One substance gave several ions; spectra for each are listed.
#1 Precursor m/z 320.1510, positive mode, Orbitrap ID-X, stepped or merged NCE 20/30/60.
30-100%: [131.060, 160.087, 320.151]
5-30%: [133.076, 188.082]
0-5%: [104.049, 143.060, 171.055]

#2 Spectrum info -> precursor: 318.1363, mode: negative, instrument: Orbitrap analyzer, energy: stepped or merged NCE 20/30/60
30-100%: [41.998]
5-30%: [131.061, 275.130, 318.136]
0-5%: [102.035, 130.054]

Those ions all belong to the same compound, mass 319.1437 from 320.1510 as [M+H]+; 319.1436 from 318.1363 as [M-H]-.
1. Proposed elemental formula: C18H17N5O
2. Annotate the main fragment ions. from the [M-H]- precursor, 275.130 C17H15N4-, 131.061 C8H7N2-, 130.054 C8H6N2-, 41.998 CNO-
3. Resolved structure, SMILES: Cc1nc2ccccc2n1Cc1nc2ccccc2n1CC(N)=O
